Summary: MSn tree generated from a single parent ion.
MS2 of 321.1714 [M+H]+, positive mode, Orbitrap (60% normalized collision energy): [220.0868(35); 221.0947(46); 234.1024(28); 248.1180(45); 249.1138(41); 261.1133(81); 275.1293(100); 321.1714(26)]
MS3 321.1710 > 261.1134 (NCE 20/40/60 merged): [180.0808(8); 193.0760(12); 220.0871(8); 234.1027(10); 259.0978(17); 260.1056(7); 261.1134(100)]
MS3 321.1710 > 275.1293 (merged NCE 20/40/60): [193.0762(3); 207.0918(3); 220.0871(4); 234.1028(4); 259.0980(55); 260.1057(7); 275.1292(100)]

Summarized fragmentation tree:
C19H21N4O+ -(C3H8O)-> C16H13N4+
C19H21N4O+ -(C2H6O)-> C17H15N4+
{"formula": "C19H20N4O", "smiles": "CNc1ccc(-c2nc(N3CCOCC3)cc3ccccc23)cn1"}
